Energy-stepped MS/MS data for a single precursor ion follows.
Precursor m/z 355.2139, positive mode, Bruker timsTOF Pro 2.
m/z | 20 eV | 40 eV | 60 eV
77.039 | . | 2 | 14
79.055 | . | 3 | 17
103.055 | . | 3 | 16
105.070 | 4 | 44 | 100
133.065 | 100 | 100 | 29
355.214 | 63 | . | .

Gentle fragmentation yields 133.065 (C9H9O+) as the main ion, while stronger fragmentation makes 105.070 (C8H9+) the main ion.
1. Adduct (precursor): [M+H]+
2. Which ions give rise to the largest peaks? 133.065 C9H9O+, 105.070 C8H9+, 103.055 C8H7+, 79.055 C6H7+, 77.039 C6H5+
3. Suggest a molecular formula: C20H26N4O2
4. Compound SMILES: COCc1n[nH]c(C2CN(C(=O)c3c(C)cccc3C)CC2C2CC2)n1
